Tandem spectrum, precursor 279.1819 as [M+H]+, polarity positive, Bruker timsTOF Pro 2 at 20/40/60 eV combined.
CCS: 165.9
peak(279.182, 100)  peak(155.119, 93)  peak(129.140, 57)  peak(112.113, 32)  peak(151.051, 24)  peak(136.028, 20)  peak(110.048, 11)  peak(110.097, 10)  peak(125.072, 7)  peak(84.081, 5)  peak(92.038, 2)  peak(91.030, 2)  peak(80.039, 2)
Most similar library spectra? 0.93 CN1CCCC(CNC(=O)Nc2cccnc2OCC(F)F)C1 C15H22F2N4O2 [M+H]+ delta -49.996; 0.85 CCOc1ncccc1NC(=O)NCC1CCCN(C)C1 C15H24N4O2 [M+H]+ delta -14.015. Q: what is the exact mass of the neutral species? 278.1743. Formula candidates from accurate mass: C14H22N4O2 (+1.2 ppm), C9H23ClN8 (+4.3 ppm), C12H27N2O3P (-4.7 ppm), C13H27ClN2O2 (-5.3 ppm), C13H26O6 (+6.1 ppm); 7 CHNOPSFCl formulas within 10 ppm. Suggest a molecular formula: C14H22N4O2. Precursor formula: C14H23N4O2+. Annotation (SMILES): O=C(NCC1CCCN(C)C1)Nc1cccnc1OC. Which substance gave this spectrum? 3-(2-methoxypyridin-3-yl)-1-[(1-methylpiperidin-3-yl)methyl]urea.
